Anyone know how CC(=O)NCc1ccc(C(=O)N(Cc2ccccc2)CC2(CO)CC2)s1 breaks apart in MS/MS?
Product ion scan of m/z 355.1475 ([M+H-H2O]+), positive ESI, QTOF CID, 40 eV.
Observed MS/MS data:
major, above 30% of base peak	91.055 [C7H7+], 112.022 [C5H6NS+], 182.028 [C8H8NO2S+]
moderate, 5-30%	201.037 [C12H9OS+], 213.038 [C13H9OS+]
minor, below 5%	65.039 [C5H5+], 163.023, 163.060
CCS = 186.8
